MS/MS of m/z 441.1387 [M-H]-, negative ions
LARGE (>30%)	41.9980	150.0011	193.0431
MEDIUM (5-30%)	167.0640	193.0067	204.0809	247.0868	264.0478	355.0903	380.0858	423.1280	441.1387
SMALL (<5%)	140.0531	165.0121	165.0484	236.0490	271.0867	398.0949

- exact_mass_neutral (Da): 442.1463
- Formula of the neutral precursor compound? C25H22N4O2S
- Fragment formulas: 247.0868 C16H11N2O-, 193.0431 C9H9N2OS-, 167.0640 C8H11N2S-, 150.0011 C7H4NOS-, 41.9980 CNO-
- What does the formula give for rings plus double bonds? 17
- Predicted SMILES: CN1CCc2c(sc(NC(=O)c3cc(-c4ccccc4)nc4ccccc34)c2C(N)=O)C1
- Instrument: Orbitrap ID-X
- Which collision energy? NCE 45
